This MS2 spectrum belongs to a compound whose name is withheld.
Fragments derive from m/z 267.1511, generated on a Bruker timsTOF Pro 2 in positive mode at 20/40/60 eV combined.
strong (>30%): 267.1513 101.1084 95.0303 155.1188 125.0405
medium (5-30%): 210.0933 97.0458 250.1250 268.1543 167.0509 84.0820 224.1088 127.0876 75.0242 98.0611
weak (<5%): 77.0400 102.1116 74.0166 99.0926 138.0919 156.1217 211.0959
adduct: [M+H]+
formula: C14H19FN2O2
smiles: CC1CN(C(=O)CCOc2ccc(F)cc2)CCN1
